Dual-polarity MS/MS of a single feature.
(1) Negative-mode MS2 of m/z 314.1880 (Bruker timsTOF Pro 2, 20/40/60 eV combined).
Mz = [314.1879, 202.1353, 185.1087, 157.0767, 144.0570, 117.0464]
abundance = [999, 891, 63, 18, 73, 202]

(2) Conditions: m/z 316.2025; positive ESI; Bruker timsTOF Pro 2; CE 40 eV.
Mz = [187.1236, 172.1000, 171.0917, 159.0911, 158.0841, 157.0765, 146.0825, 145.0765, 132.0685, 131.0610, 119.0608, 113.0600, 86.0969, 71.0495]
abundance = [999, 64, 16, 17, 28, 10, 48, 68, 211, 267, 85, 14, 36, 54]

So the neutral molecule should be 315.1953 from 314.1880 as [M-H]-, 315.1952 from 316.2025 as [M+H]+.
formula	C18H25N3O2
fragments	from the [M+H]+ precursor, 187.1236 C12H15N2+, 172.1000 C11H12N2+, 132.0685 C8H8N2+, 131.0610 C8H7N2+, 119.0608 C7H7N2+
smiles	CCC(C)C(NC(=O)CC1CCCO1)c1nc2ccccc2[nH]1
